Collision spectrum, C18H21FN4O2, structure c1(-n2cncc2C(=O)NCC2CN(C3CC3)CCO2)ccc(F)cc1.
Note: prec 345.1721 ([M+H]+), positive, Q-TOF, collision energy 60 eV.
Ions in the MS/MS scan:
- Large [> 30 %]: 134.0404
- Medium [5–30 %]: 107.0292 161.0511 [C9H6FN2+] 189.0459 [C10H6FN2O+]
- Small [≤ 5 %]: 122.0400 163.0676 [C9H8FN2+]
Ion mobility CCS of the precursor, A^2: 185.5
